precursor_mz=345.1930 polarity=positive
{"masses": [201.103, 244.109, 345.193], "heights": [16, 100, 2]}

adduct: [M+H]+
neutral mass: 344.1848
candidate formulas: C18H24N4O3 (+2.6 ppm), C9H29N8O2PS (-4.2 ppm), C13H25ClN8O (+5.1 ppm), C11H29N4O6P (+9.4 ppm); 42 CHNOPSFCl formulas within 10 ppm
formula: C18H24N4O3
fragments: 244.109 C13H14N3O2+; 201.103 C12H13N2O+
smiles: COc1cccc(C(NC(=O)N2CCOCC2C)c2nccn2C)c1
name: N-[(3-methoxyphenyl)(1-methyl-1H-imidazol-2-yl)methyl]-3-methylmorpholine-4-carboxamide
instrument: Bruker timsTOF Pro 2
collision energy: 20 eV
ccs: 182.8
